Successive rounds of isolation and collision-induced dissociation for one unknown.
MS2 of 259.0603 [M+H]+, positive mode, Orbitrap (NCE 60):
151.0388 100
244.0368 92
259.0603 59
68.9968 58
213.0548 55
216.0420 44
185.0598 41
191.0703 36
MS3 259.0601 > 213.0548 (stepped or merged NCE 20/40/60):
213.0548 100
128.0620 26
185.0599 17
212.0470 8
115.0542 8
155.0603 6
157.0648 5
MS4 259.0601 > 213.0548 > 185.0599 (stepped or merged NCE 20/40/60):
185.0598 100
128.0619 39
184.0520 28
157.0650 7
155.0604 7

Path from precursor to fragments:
C14H11O5+ -(CH2O2)-> C13H9O3+ -(CO)-> C12H9O2+
1. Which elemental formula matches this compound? C14H10O5
2. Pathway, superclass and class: Polyketides > Xanthones > Methyl xanthones
3. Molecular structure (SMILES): Oc1cc(C)c2c(=O)c3c(O)cc(O)cc3oc2c1
4. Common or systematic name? Norlichexanthone
5. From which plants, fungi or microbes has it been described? Penicillium griseofulvum, Penicillium concentricum, among others
